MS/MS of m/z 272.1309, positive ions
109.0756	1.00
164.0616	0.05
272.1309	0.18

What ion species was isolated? [M+H]+
Q: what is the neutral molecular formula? C14H14FN5
Write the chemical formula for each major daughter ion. 164.0616 C8H7FN3+; 109.0756 C6H9N2+
Neutral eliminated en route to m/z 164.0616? C6H8N2
Elucidated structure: Cc1c(CNc2ncnc3ccc(F)cc23)cnn1C
Instrument: Orbitrap ID-X
Which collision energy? 15% (normalized)
